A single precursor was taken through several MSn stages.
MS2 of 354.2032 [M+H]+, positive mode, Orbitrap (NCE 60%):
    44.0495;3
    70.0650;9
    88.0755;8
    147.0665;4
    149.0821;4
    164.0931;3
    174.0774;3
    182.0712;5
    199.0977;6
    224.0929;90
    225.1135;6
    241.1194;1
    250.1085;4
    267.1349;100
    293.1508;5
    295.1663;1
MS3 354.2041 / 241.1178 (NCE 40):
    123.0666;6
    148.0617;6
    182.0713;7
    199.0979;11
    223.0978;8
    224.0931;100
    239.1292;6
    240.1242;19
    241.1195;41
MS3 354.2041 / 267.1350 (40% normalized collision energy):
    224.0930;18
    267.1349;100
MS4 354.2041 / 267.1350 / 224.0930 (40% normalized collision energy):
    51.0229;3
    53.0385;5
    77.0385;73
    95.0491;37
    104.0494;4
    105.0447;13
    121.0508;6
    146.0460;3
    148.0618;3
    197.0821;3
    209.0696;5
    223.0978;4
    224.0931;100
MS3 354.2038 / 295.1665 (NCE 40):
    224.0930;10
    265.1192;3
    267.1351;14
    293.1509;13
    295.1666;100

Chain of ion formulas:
C18H24N7O+, minus C6H11NO gives C12H13N6+
C18H24N7O+, minus C4H9NO gives C14H15N6+, minus C2H5N gives C12H10N5+
C18H24N7O+, minus C2H5NO gives C16H19N6+
Neutral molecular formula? C18H23N7O. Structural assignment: Cn1ncc2c(Nc3ccccc3)nc(N3CCN(CCO)CC3)nc21.
